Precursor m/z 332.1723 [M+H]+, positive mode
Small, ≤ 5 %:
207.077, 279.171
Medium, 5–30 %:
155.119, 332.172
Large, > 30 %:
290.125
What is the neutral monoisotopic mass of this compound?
331.1644
Composition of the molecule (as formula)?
C16H21N5O3
How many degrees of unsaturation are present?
9
Functional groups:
amide, pyridine, morpholine
Annotation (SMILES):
CC(C)Oc1cc(C(=O)N2CCOC(c3nncn3C)C2)ccn1
Any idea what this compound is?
2-(4-methyl-4H-1,2,4-triazol-3-yl)-4-[2-(propan-2-yloxy)pyridine-4-carbonyl]morpholine
Instrument:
Bruker timsTOF Pro 2
Energy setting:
20 eV
Collision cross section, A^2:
183.4
